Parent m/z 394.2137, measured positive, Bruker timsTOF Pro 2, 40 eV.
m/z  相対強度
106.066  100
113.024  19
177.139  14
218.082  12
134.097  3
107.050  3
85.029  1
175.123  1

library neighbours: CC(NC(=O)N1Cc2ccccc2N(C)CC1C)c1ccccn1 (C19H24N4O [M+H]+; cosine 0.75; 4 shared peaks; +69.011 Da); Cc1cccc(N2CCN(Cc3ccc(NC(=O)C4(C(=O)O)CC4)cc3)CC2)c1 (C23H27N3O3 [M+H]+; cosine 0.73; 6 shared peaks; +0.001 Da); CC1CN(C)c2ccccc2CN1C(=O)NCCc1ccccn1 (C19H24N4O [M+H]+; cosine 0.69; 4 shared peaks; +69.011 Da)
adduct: [M+H]+
candidate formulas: C23H27N3O3 (+3.0 ppm), C10H29F2N9O3S (-4.6 ppm), C12H27N9O6 (-5.1 ppm), C21H26F3N3O (+9.2 ppm); 60 CHNOPSFCl formulas within 10 ppm
formula: C23H27N3O3
groups: carboxylic acid; amide; tertiary amine; aniline nitrogen; benzene ring; piperazine
smiles: Cc1cccc(N2CCN(Cc3ccc(NC(=O)C4CC4C(=O)O)cc3)CC2)c1
